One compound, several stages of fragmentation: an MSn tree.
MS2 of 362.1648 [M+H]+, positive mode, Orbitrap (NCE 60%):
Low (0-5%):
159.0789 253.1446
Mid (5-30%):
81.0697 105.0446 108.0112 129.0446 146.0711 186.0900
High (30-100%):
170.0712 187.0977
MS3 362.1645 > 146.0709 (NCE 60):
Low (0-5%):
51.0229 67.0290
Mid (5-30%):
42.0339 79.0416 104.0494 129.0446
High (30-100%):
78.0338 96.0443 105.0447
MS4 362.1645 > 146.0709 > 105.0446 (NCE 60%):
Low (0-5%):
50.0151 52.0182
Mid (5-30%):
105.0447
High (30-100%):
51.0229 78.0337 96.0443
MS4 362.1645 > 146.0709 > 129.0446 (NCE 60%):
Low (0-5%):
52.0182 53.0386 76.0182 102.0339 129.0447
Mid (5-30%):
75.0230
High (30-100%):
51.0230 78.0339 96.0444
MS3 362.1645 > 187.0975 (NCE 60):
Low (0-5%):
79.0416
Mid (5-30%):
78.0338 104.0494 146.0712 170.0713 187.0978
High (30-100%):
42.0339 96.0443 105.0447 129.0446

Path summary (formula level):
C17H24N5O2S+ -(C9H16N2O2S)-> C8H8N3+ -(C2H3N)-> C6H5N2+
C17H24N5O2S+ -(C9H16N2O2S)-> C8H8N3+ -(H3N)-> C8H5N2+
C17H24N5O2S+ -(C7H13NO2S)-> C10H11N4+
FORMULA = C17H23N5O2S
SMILES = Cc1nc(NC2CCCC2CNS(C)(=O)=O)cc(-c2ccccn2)n1
